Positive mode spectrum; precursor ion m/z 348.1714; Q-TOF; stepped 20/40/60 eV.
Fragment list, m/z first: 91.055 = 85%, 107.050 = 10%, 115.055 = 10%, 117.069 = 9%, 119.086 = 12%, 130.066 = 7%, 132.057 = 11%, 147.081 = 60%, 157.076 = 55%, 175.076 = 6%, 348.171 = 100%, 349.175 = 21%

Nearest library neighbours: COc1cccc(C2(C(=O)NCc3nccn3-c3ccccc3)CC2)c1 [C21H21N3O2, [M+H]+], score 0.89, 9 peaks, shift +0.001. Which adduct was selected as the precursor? [M+H]+. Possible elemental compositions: C14H26F4NO2P (+1.1 ppm), C21H21N3O2 (+2.2 ppm), C26H21N (-9.4 ppm); 52 CHNOPSFCl formulas within 10 ppm. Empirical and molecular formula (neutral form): C21H21N3O2. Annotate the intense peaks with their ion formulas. 157.076 C10H9N2+; 147.081 C10H11O+; 91.055 C7H7+. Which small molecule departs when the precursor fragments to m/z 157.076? C11H13NO2. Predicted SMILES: COc1ccccc1C1(C(=O)NCc2nccn2-c2ccccc2)CC1.
